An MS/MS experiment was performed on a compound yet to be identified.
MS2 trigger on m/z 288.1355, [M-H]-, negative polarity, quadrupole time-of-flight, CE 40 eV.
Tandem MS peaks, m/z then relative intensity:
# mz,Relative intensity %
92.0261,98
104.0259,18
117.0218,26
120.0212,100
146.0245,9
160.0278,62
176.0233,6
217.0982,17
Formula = C15H19N3O3
Smiles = CCc1nonc1NC(=O)c1ccc(OCC(C)C)cc1
